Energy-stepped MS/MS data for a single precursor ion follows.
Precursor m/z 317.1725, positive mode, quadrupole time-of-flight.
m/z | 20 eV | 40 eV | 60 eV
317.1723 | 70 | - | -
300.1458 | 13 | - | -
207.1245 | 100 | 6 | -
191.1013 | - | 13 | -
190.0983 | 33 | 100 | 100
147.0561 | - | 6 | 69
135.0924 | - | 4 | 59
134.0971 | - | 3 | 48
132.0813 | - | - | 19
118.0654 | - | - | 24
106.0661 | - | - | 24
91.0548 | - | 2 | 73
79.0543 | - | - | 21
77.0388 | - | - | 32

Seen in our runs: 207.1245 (C10H15N4O+) tops the low-energy scan, 190.0983 (C10H12N3O+) tops the high-energy scan.
ADDUCT	[M+H]+
FRAGMENTS	300.1458 C15H18N5O2+, 207.1245 C10H15N4O+, 190.0983 C10H12N3O+, 147.0561 C8H7N2O+, 135.0924 C8H11N2+, 118.0654 C8H8N+, 106.0661 C7H8N+, 79.0543 C6H7+
FORMULA	C15H20N6O2
SMILES	NC(=O)c1cc(C2CCCN(Cc3noc(C4CC4)n3)C2)n[nH]1
